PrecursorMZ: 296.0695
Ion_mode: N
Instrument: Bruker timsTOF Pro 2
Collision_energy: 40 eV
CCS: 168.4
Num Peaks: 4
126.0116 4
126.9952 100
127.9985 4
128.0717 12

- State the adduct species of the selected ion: [M-H]-
- Give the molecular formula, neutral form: C14H16ClNO4
- Assign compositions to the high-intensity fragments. 128.0717 C6H10NO2-; 126.9952 C6H4ClO-
- Annotation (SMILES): CC1(C(=O)O)CCN(C(=O)COc2ccccc2Cl)C1
